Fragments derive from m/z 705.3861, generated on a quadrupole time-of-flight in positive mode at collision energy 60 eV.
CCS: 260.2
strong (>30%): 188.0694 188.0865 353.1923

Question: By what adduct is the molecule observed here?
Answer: [2M+H]+
Question: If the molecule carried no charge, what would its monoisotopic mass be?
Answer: 352.1899
Question: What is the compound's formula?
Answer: C20H24N4O2
Question: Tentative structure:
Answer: c1cc(C(=O)N2CCC(Cc3cnn(C)c3)C2)cc2c1NC(=O)C2(C)C
Question: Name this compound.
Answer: 3,3-dimethyl-5-{3-[(1-methyl-1H-pyrazol-4-yl)methyl]pyrrolidine-1-carbonyl}-2,3-dihydro-1H-indol-2-one
